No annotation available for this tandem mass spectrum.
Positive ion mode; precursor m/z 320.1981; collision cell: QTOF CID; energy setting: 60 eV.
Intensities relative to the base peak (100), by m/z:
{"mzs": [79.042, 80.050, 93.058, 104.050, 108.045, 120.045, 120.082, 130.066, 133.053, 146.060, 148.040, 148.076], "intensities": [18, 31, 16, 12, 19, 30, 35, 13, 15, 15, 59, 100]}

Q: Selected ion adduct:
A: [M+H]+
Q: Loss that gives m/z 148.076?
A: C8H16N2O2
Q: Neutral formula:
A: C17H25N3O3
Q: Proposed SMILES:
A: CC(O)CN1CCN(C(=O)C2CCOC2c2ccncc2)CC1
